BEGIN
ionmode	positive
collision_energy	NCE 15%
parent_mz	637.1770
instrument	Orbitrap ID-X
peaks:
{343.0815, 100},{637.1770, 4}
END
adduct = [M+H]+
neutral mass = 636.1690
formula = C29H32O16
fragments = 343.0815 C18H15O7+
class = Isoflavonoid O-glycosides
smiles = COc1c(OC2OC(COC3OCC(O)(CO)C3O)C(O)C(O)C2O)cc2occ(-c3ccc4c(c3)OCO4)c(=O)c2c1OC
